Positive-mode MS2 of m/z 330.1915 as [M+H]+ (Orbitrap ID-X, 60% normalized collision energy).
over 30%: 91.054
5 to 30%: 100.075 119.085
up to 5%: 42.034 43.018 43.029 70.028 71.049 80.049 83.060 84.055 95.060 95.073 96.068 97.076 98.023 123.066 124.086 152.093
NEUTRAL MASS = 329.1852
PRECURSOR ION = C17H24N5O2+
FRAGMENTS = 119.085 C9H11+, 100.075 C5H10NO+, 91.054 C7H7+
DIAGNOSTIC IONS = 91.054 = benzyl/tropylium
FORMULA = C17H23N5O2
RDBE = 9
GROUPS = amide; alcohol; benzene ring; piperidine
SMILES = CCC(CC(=O)N1CCC(O)(c2nn[nH]n2)CC1)c1ccccc1
